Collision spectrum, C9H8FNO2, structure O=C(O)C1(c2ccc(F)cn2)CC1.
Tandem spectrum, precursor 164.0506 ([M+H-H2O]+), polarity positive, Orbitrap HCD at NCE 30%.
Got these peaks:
 mass/charge      rel_int          Ion
--------------------------------------
    136.0555          100      C8H7FN+
    109.0445           69
    135.0477           44      C8H6FN+
    164.0505           36     C9H7FNO+
    116.0492           14       C8H6N+
    128.0503            5     C6H7FNO+
     89.0382            4
